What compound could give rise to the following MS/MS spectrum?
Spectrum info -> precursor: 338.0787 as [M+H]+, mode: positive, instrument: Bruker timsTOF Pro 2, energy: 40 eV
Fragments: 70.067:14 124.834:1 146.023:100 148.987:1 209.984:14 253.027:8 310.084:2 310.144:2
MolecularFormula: C12H14F3N3O3S. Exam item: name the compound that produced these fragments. 3-ethyl-4-{[6-(trifluoromethyl)pyridin-3-yl]sulfonyl}piperazin-2-one. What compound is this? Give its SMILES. CCC1C(=O)NCCN1S(=O)(=O)c1ccc(C(F)(F)F)nc1.
